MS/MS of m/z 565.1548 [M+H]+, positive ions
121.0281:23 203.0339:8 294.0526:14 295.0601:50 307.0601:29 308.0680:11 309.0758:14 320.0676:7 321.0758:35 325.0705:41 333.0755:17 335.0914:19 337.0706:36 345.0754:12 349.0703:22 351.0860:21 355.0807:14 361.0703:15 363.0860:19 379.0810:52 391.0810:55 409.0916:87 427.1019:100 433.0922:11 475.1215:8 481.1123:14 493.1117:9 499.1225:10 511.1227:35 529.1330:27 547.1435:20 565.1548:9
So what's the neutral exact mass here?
564.1479
Based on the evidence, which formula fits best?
C26H28O14
Annotate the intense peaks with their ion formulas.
511.1227 C26H23O11+; 427.1019 C22H19O9+; 409.0916 C22H17O8+; 391.0810 C22H15O7+; 379.0810 C21H15O7+; 337.0706 C19H13O6+; 325.0705 C18H13O6+; 295.0601 C17H11O5+
Library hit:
Vicenin-1
Deduced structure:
O=c1cc(-c2ccc(O)cc2)oc2c(C3OC(CO)C(O)C(O)C3O)c(O)c(C3OCC(O)C(O)C3O)c(O)c12
Organism(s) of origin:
Passiflora incarnata, Vicia faba, Vitex polygama and others
Instrument:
Orbitrap ID-X, MSn scans merged into one pseudo-MS2
Which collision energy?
stepped or merged NCE 20/30/40/60
